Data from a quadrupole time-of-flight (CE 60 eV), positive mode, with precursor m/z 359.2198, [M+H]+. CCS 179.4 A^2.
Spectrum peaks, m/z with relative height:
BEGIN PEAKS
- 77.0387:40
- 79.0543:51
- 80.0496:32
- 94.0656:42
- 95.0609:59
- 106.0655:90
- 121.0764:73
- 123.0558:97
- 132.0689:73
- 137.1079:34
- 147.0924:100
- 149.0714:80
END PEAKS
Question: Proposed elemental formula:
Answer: C18H26N6O2
Question: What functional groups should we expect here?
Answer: amide, piperidine, pyrazole
Question: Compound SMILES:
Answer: Cn1cc(C(=O)N2CCCC(Cn3ccnn3)C2)c(C2CCOCC2)n1
